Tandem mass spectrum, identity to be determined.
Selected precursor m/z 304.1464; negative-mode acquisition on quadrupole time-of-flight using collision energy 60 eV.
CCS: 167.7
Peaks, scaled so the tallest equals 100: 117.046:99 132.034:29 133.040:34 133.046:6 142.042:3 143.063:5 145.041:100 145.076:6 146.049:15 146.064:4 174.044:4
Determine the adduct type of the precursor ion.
[M-H]-
Based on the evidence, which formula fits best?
C16H20FN3O2
Canonical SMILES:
c12ccccc1NC(=O)CN2C(=O)C(C)N1CCC(C)(F)C1
Name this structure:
4-[2-(3-fluoro-3-methylpyrrolidin-1-yl)propanoyl]-1,2,3,4-tetrahydroquinoxalin-2-one
